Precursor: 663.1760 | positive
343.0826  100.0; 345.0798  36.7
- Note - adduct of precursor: [2M+Na]+
- Neutral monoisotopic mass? 320.0928
- What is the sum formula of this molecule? C16H17ClN2O3
- Which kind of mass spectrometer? Bruker timsTOF Pro 2
- Collision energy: 40 eV
- Collision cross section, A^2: 248.3
